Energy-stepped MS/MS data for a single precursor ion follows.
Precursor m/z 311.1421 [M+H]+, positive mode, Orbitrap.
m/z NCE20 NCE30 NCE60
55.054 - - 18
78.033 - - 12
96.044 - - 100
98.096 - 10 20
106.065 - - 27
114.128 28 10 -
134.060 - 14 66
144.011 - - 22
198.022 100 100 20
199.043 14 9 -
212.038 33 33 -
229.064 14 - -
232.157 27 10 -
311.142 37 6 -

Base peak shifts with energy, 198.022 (C8H8NO3S+) first, then 96.044 (C5H6NO+) at the top of the ramp.
1. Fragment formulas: 229.064 C9H13N2O3S+; 212.038 C9H10NO3S+; 199.043 C9H11O3S+; 198.022 C8H8NO3S+; 144.011 C5H6NO2S+; 114.128 C7H16N+; 106.065 C7H8N+; 98.096 C6H12N+
2. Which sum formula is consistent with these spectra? C15H22N2O3S
3. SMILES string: CC(C(=O)N(C)C1CCCCC1)S(=O)(=O)c1ccccn1
